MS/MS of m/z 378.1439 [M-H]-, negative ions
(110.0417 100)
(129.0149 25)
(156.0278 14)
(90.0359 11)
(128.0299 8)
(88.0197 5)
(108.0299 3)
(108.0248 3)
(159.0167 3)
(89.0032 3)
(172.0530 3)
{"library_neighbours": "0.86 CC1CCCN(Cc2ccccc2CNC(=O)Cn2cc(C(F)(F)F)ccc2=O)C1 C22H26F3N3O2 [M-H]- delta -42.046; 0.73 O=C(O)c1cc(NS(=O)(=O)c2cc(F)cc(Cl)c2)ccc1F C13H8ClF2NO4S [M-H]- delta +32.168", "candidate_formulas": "C19H20F3N3O2 (+1.1 ppm), C21H21N3O4 (-5.4 ppm), C14H18F5N7 (-8.5 ppm), C10H24ClF2N7O4 (-9.1 ppm); 92 CHNOPSFCl formulas within 10 ppm", "formula": "C19H20F3N3O2", "fragments": "128.0299 C6H4F2N-, 88.0197 C6H2N-", "smiles": "O=C(Cn1cc(C(F)(F)F)ccc1=O)NCCN1CCc2ccccc2C1", "instrument": "Bruker timsTOF Pro 2", "collision_energy": "60 eV", "ccs": "189.5"}
